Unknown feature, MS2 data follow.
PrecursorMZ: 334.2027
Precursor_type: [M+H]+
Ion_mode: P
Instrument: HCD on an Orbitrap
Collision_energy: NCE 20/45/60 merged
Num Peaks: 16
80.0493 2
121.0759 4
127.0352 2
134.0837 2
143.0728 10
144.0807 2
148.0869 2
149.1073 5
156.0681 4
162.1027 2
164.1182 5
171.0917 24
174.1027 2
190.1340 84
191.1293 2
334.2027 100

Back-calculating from [M+H]+, 334.2027 - 1.0073 yields a neutral mass of 333.1954 Da.
Formula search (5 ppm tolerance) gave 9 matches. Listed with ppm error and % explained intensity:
C20H23N5 +0.2 ppm, 99%
C12H27N7O2S +2.2 ppm, 12%
C17H24FN5O -3.2 ppm, 99%
Coverage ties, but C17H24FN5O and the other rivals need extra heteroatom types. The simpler C20H23N5 is right (+0.2 ppm; RDBE 12).
Assigned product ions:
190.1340 C11H16N3+, loss of C9H8N2
171.0917 C11H11N2+, loss of C9H13N3
164.1182 C9H14N3+, loss of C11H10N2
156.0681 C10H8N2+, loss of C10H16N3
149.1073 C9H13N2+, loss of C11H11N3
121.0759 C7H9N2+, loss of C13H15N3
Suggested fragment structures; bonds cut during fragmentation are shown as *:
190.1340 *CCN(CC*)c1nc(C)nc(C)c1C
121.0759 *c1nc(C)nc(C)c1C
Hence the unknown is Cc1nc(C)c(C)c(N2CCN(c3ccnc4ccccc34)CC2)n1, corresponding to C20H23N5.
